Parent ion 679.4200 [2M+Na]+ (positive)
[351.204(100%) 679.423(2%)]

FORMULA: C20H28N2O2
INSTRUMENT: Bruker timsTOF Pro 2
COLLISION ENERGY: stepped 20/40/60 eV
CCS: 265.6
